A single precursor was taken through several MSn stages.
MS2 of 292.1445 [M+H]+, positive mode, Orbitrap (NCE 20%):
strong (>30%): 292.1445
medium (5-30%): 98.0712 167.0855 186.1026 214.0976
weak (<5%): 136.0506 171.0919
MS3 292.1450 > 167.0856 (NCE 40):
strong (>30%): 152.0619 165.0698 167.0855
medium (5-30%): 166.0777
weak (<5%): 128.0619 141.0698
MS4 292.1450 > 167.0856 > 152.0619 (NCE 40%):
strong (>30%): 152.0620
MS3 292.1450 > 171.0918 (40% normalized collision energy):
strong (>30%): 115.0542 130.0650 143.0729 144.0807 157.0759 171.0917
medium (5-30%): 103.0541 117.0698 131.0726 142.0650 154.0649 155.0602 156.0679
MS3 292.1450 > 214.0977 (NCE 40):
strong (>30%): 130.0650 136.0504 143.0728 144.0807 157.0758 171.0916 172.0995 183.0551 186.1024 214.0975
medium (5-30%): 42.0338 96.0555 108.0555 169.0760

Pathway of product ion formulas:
C18H18N3O+ -(C5H7N3O)-> C13H11+ -(CH3)-> C12H8+
C18H18N3O+ -(C6H6)-> C12H12N3O+
1. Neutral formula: C18H17N3O
2. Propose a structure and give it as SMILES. c1ccc(C(C(=O)Nc2cnn(C)c2)c2ccccc2)cc1
